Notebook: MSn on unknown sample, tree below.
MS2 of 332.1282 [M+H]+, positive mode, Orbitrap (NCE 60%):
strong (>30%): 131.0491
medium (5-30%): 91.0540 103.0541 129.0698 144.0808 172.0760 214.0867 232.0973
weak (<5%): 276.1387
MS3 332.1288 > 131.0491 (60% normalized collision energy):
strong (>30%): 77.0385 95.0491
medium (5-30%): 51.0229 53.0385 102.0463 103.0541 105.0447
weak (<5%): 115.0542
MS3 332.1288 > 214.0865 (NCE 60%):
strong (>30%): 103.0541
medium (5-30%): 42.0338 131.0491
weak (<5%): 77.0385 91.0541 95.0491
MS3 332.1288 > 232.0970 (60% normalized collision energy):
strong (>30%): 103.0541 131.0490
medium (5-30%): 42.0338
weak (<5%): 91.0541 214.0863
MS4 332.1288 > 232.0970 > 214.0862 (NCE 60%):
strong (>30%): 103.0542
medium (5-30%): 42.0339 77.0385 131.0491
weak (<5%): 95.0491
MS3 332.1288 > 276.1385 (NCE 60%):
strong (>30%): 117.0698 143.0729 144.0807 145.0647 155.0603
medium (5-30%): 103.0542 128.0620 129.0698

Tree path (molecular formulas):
C21H18NO3+ -(C12H11NO2)-> C9H7O+
C21H18NO3+ -(C8H6O)-> C13H12NO2+
C21H18NO3+ -(C2O2)-> C19H18NO+
1. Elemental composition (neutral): C21H17NO3
2. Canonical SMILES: O=C1CC(c2ccccc2)Cc2[nH]c(=O)c(-c3ccccc3)c(O)c21
